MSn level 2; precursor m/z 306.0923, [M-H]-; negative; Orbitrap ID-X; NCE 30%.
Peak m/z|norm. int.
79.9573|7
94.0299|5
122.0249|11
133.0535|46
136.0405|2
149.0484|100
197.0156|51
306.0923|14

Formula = C14H17N3O3S
Groups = amide; benzene ring; imidazole
Smiles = CCc1nc(C)cn1S(=O)(=O)c1ccc(NC(C)=O)cc1
